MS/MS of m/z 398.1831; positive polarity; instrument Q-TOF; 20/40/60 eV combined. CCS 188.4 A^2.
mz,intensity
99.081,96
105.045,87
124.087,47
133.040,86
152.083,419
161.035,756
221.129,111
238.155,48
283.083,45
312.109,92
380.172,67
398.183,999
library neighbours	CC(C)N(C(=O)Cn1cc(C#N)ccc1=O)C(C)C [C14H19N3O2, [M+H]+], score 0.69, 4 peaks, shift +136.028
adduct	[M+H]+
neutral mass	397.1750
formula	C20H23N5O4
smiles	C(C1CCOCC1)N1CC(c2noc(-c3cccc4[nH]c(=O)[nH]c34)n2)CCC1=O
